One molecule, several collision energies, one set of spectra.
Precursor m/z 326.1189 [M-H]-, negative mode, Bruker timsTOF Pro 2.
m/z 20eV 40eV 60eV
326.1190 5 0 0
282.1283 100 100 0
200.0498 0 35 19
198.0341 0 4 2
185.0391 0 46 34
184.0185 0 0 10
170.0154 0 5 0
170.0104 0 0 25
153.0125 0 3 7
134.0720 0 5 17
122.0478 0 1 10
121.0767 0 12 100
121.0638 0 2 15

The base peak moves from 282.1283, C13H20N3O2S-, at the lowest energy to 121.0767, C7H9N2-, at the highest.
{"formula": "C14H21N3O4S", "smiles": "CN(C)c1ccc(S(=O)(=O)N2CCCCC2CC(=O)O)cn1"}
